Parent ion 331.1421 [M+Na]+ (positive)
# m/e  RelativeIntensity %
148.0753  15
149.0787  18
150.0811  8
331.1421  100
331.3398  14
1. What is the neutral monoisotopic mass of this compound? 308.1532
2. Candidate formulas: C12H20N8S (-0.9 ppm), C13H26Cl2N4 (-1.9 ppm), C9H18F2N8O2 (+2.6 ppm), C17H25O3P (-4.1 ppm), C9H21FN8OS (-4.6 ppm); 15 CHNOPSFCl formulas within 5 ppm
3. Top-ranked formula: C12H20N8S
4. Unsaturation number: 7
5. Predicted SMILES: CCC(C)Nc1nc(N(C)C)nc(-n2cnc(SC)n2)n1
6. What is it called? N4-(BUTAN-2-YL)-N2,N2-DIMETHYL-6-[3-(METHYLSULFANYL)-1H-1,2,4-TRIAZOL-1-YL]-1,3,5-TRIAZINE-2,4-DIAMINE
7. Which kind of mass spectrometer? Orbitrap ID-X
8. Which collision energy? NCE 20
